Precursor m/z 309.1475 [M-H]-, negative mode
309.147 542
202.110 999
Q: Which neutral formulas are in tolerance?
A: C16H18N6O (+1.8 ppm), C13H19FN6O2 (-1.9 ppm), C14H23N4O2P (-3.5 ppm), C12H24ClFN4O2 (-7.8 ppm), C13H22N6OS (-9.0 ppm); 33 CHNOPSFCl formulas within 10 ppm
Q: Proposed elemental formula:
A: C16H18N6O
Q: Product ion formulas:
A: 202.110 C10H12N5-
Q: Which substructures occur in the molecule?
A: amide, pyrrolidine, imidazole
Q: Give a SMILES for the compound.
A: n1ccn2nc(NC3CCN(C(=O)c4cc[nH]c4C)C3)ccc12
Q: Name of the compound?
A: N-{imidazo[1,2-b]pyridazin-6-yl}-1-(2-methyl-1H-pyrrole-3-carbonyl)pyrrolidin-3-amine
Q: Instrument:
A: Bruker timsTOF Pro 2
Q: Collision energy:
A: 20 eV
Q: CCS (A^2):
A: 188.5
